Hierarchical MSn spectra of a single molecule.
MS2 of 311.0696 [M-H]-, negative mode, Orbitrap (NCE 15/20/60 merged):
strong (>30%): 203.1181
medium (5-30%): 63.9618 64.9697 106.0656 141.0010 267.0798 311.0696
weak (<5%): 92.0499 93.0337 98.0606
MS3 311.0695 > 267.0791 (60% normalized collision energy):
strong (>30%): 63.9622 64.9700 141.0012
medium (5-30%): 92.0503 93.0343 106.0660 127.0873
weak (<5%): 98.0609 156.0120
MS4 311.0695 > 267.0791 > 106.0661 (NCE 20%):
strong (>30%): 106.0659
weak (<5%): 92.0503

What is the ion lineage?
C13H15N2O5S- -(CO2)-> C12H15N2O3S-
{"formula": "C13H16N2O5S", "smiles": "CNC(=O)C1CCCN1S(=O)(=O)c1ccccc1C(=O)O"}
